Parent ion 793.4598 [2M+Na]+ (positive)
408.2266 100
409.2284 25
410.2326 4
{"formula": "C22H31N3O3", "precursor_ion": "C44H62N6NaO6+", "fragments": "408.2266 C22H31N3NaO3+", "instrument": "Bruker timsTOF Pro 2", "collision_energy": "40 eV", "ccs": "273.2"}
